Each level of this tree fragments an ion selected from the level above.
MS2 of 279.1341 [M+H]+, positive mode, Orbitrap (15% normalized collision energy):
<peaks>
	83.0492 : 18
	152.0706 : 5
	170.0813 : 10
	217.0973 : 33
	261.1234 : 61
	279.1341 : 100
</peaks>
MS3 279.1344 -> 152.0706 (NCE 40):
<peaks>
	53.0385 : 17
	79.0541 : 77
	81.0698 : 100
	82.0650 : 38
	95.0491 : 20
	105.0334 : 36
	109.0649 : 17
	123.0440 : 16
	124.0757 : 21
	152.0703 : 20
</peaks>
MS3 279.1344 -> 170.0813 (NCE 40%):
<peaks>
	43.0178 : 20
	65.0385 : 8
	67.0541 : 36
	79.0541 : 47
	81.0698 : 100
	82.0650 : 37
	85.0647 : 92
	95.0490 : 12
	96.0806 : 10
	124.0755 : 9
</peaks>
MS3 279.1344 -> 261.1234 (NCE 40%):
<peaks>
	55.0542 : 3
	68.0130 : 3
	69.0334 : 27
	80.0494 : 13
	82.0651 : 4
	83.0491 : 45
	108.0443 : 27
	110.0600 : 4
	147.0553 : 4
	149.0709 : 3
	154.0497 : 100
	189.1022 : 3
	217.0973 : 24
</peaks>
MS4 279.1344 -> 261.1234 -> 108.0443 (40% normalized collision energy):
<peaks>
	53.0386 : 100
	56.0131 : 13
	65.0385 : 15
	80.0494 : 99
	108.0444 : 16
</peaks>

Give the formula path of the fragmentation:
C14H19N2O4+ -(C6H9NO2)-> C8H10NO2+
C14H19N2O4+ -(C6H7NO)-> C8H12NO3+
C14H19N2O4+ -(H2O)-> C14H17N2O3+ -(C8H11NO2)-> C6H6NO+
{"formula": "C14H18N2O4", "smiles": "O=C(O)CC1CCN(C(=O)c2cc(C3CC3)on2)CC1"}
